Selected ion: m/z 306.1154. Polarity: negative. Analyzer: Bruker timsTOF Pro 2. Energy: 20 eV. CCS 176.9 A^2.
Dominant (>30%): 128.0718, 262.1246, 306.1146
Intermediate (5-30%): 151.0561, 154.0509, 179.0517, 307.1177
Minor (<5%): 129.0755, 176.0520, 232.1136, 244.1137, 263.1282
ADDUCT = [M-H]-
NEUTRAL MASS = 307.1220
FORMULA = C16H18FNO4
PRECURSOR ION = C16H17FNO4-
FRAGMENTS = 262.1246 C15H17FNO2-; 179.0517 C10H8FO2-; 154.0509 C7H8NO3-; 151.0561 C9H8FO-; 128.0718 C6H10NO2-
GROUPS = carboxylic acid; amide; benzene ring; aryl fluoride
SMILES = O=C(NC(CC1CC1)C(=O)O)C1COc2cc(F)ccc2C1
NAME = 3-cyclopropyl-2-[(7-fluoro-3,4-dihydro-2H-1-benzopyran-3-yl)formamido]propanoic acid
